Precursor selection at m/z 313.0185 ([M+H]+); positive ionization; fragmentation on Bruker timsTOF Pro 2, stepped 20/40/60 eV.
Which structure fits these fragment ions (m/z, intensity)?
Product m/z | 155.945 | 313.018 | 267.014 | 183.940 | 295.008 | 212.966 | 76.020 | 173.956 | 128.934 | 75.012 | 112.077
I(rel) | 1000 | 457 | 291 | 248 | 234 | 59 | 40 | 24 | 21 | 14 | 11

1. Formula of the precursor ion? C12H14BrN2O3+
2. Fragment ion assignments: 295.008 C12H12BrN2O2+; 267.014 C11H12BrN2O+; 212.966 C7H6BrN2O+; 183.940 C6H3BrNO+; 155.945 C5H3BrN+
3. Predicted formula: C12H13BrN2O3
4. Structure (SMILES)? O=C(O)C1CCN(C(=O)c2ccc(Br)cn2)CC1
